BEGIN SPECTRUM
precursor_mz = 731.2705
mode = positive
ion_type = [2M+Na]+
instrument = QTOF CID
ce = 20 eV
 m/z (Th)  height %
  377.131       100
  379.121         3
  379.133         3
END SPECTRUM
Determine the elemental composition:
C17H23FN2O3S
What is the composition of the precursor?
C34H46F2N4NaO6S2+
